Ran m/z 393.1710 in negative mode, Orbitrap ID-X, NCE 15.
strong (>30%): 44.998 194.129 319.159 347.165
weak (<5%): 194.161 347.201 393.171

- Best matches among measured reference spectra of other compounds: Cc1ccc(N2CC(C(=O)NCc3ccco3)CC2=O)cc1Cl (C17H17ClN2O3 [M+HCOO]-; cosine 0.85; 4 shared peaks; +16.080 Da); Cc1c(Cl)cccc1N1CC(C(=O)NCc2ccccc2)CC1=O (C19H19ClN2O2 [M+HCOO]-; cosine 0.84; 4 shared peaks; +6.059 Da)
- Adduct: [M+HCOO]-
- Neutral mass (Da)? 348.1732
- Formula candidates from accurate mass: C16H24N6OS (-1.2 ppm), C13H22F2N6O3 (+1.9 ppm), C20H25FO4 (-2.6 ppm), C18H24F4O2 (+4.5 ppm); 24 CHNOPSFCl formulas within 5 ppm
- Molecular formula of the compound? C16H24N6OS
- Putative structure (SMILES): Cc1csc(CCNC(=O)CC2(Cn3cnnn3)CCCCC2)n1
